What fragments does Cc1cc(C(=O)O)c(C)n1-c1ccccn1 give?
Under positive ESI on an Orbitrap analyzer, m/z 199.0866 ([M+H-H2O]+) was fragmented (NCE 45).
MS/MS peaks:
96.044:999 "C5H6NO+";130.065:696;156.068:597 "C10H8N2+";171.091:586 "C11H11N2+";170.084:392 "C11H10N2+";199.086:358 "C12H11N2O+";78.033:258 "C5H4N+";169.076:257 "C11H9N2+";144.080:209;158.060:207;155.060:164 "C10H7N2+";119.060:96
